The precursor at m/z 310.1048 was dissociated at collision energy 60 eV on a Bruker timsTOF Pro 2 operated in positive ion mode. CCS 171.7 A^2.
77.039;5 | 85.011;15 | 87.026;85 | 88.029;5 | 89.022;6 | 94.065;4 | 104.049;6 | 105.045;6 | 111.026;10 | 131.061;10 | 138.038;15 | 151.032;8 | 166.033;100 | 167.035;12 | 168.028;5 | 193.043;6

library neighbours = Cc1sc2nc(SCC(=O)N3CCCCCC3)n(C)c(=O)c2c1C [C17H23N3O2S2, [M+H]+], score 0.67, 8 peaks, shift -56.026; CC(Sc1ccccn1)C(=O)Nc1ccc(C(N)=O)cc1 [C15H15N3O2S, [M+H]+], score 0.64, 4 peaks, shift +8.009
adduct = [M+H]+
candidate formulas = C14H19N3OS2 (+1.8 ppm), C13H21ClFNO2S (+3.1 ppm), C13H24ClNOS2 (-4.1 ppm), C10H19N3O6S (-6.3 ppm); 49 CHNOPSFCl formulas within 10 ppm
formula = C14H19N3OS2
smiles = Cc1sc2nc(CN(C)C3CCSC3)[nH]c(=O)c2c1C
